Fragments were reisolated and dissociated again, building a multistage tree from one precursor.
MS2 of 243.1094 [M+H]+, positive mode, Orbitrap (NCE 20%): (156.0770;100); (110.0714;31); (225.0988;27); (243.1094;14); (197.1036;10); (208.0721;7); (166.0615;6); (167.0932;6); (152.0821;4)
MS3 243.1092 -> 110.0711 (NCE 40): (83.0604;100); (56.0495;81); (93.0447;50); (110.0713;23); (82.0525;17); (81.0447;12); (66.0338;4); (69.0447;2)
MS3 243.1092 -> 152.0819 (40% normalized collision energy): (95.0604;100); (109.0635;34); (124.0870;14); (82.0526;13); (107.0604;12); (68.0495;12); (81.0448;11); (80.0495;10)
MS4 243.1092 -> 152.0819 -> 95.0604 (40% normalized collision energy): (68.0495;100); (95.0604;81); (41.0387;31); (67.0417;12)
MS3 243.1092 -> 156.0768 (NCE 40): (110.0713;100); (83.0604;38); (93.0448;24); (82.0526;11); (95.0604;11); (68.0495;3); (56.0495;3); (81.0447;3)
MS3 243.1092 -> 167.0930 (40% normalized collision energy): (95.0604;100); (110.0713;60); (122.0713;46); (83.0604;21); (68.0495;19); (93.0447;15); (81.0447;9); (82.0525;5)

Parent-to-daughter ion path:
C9H15N4O4+ -(C4H7NO4)-> C5H8N3+
C9H15N4O4+ -(C2H5NO3)-> C7H10N3O+ -(C2H3NO)-> C5H7N2+
C9H15N4O4+ -(C3H5NO2)-> C6H10N3O2+
C9H15N4O4+ -(C2H4O3)-> C7H11N4O+
Q: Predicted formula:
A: C9H14N4O4
Q: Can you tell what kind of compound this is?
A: Organic acids and derivatives > Carboxylic acids and derivatives > Amino acids, peptides, and analogues
Q: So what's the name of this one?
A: Ser-His
Q: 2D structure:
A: NC(CO)C(=O)NC(Cc1cnc[nH]1)C(=O)O
